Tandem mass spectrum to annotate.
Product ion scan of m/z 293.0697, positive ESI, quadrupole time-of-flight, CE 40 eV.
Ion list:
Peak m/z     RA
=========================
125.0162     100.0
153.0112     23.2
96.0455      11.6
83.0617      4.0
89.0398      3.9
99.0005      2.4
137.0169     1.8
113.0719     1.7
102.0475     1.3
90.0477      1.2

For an [M+H]+ ion, the uncharged species has mass 293.0697 - 1.0073 = 292.0624 Da.
Entry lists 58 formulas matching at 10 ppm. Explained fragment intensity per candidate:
C9H10F2N4O5 +1.7 ppm, 100%
C12H12N4O3S -2.0 ppm, 100%
C14H13ClN2O3 +3.3 ppm, 100%
C13H13N2O4P +3.9 ppm, 100%
C9H14Cl2N6O +6.2 ppm, 100%
Candidates C14H13ClN2O3 and C9H10F2N4O5 share identical fragment coverage; final call C14H13ClN2O3 (+3.3 ppm, RDBE 9).
Consistent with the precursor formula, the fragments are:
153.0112 C8H6ClO+, loss of C6H8N2O2
125.0162 C7H6Cl+, loss of C7H8N2O3; chlorobenzyl
89.0398 C7H5+, loss of C7H9ClN2O3
83.0617 C4H7N2+, loss of C10H7ClO3
Assigned: 5-(5-chloro-2,3-dihydro-1-benzofuran-2-yl)-3-(oxolan-3-yl)-1,2,4-oxadiazole / C14H13ClN2O3 / Clc1ccc2c(c1)CC(c1nc(C3CCOC3)no1)O2
